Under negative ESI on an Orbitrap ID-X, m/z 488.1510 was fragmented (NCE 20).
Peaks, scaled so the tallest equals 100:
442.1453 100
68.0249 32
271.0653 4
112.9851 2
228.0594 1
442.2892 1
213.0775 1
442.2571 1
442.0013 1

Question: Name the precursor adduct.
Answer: [M+HCOO]-
Question: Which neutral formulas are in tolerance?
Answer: C23H21N7OS (-0.1 ppm), C13H24F6N5O3P (+1.6 ppm), C16H25ClF3N5O4 (-4.3 ppm); 106 CHNOPSFCl formulas within 5 ppm
Question: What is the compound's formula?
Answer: C23H21N7OS
Question: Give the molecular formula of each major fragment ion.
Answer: 442.1453 C23H20N7OS-; 271.0653 C13H11N4OS-; 68.0249 C2H2N3-
Question: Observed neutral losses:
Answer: CH2O2 (formic acid from the adduct) to 442.1453
Question: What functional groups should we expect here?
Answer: amide; benzene ring; pyridine; thiophene; pyrazole
Question: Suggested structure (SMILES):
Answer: Cc1nn(C)c2nc(-c3cccs3)cc(C(=O)NCc3ccccc3Cn3cncn3)c12
